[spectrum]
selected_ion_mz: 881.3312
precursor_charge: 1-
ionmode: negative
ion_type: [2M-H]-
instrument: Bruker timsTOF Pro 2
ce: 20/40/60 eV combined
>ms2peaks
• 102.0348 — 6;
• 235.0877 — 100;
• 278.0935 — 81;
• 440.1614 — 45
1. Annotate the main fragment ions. 440.1614 C26H22N3O4-; 278.0935 C16H12N3O2-; 235.0877 C15H11N2O-
2. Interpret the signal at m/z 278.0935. C16H12N3O2-
3. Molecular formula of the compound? C26H23N3O4
4. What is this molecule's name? 3-[(3-benzyl-4-oxo-3,4-dihydrophthalazin-1-yl)formamido]-2-(4-methylphenyl)propanoic acid
5. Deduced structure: Cc1ccc(C(CNC(=O)c2nn(Cc3ccccc3)c(=O)c3ccccc23)C(=O)O)cc1
